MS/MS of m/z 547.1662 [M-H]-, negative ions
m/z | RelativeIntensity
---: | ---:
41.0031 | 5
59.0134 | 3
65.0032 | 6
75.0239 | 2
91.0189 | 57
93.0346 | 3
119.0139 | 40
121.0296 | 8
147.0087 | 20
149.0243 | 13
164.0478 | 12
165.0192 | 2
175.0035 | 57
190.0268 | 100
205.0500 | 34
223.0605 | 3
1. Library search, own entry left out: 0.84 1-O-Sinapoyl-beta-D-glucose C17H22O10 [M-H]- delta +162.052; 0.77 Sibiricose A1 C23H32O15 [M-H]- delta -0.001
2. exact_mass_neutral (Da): 548.1741
3. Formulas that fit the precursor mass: C27H36Cl2F2O3S (+0.8 ppm), C30H38Cl2OS2 (-1.2 ppm), C23H32O15 (-1.2 ppm), C15H33ClN10O6S2 (+3.7 ppm), C28H28F4N2O3S (-4.0 ppm); 303 CHNOPSFCl formulas within 5 ppm
4. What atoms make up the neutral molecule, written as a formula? C23H32O15
5. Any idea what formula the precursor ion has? C23H31O15-
6. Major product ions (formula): 205.0500 C11H9O4-; 190.0268 C10H6O4-; 164.0478 C9H8O3-; 119.0139 C7H3O2-; 91.0189 C6H3O-
7. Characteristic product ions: 59.0134 = acetate or sugar cross-ring ion
8. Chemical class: Phenylpropanoids and polyketides > Cinnamic acids and derivatives > Hydroxycinnamic acids and derivatives
9. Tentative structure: COc1cc(C=CC(=O)OC2C(O)C(CO)OC2(CO)OC2OC(CO)C(O)C(O)C2O)cc(OC)c1O
10. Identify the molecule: Sibiricose A6
11. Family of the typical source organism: Polygalaceae
12. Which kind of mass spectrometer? Orbitrap ID-X, MSn scans merged into one pseudo-MS2
13. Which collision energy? stepped or merged NCE 20/30/40/60
